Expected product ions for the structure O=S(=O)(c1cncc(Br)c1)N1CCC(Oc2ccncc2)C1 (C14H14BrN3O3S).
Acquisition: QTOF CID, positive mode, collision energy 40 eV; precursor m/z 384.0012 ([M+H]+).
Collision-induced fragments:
96.045 (784, C5H6NO+), 155.945 (999, C5H3BrN+), 219.909 (52), 288.963 (112, C9H10BrN2O2S+)
Ion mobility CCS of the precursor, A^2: 181.8
